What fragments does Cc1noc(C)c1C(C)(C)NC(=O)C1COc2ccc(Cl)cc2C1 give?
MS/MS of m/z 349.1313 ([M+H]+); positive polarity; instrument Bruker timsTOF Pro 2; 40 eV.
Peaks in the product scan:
77.039 35 C6H5+
79.055 52 C6H7+
80.050 53 C5H6N+
81.058 58 C5H7N+
81.071 36
96.081 1000 C6H10N+
98.060 42 C5H8NO+
110.097 44 C7H12N+
138.092 941 C8H12NO+
139.031 60 C8H8Cl+
152.071 38 C8H10NO2+
167.026 158 C9H8ClO+
